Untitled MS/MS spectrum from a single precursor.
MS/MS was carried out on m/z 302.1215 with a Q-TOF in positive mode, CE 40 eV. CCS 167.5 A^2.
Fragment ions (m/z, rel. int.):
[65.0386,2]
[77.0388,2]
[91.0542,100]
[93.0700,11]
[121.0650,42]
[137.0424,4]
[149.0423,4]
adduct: [M+H]+
formula: C17H19NO2S
smiles: COc1ccccc1CNC(=O)CSc1ccc(C)cc1
